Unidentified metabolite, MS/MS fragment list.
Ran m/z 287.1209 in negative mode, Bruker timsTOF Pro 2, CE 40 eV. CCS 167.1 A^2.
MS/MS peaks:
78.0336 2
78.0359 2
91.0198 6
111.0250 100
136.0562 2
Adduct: [M-H]-
Formula: C16H17FN2O2
Smiles: n1ccc(C(C)NC(=O)C(C)Oc2cccc(F)c2)cc1
